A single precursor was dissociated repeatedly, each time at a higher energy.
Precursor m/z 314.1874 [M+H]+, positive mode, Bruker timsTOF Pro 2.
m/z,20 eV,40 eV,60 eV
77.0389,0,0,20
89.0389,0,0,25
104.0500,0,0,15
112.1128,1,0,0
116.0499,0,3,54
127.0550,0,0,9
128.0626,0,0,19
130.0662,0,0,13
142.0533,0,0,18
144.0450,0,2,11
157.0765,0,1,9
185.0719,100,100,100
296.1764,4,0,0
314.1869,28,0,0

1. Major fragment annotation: 185.0719 C11H9N2O+; 142.0533 C9H6N2+; 77.0389 C6H5+
2. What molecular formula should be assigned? C18H23N3O2
3. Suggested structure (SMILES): Cc1nn(-c2ccccc2)cc1C(=O)NCC1CCC(C)(C)O1
4. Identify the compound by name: N-[(5,5-dimethyloxolan-2-yl)methyl]-3-methyl-1-phenyl-1H-pyrazole-4-carboxamide
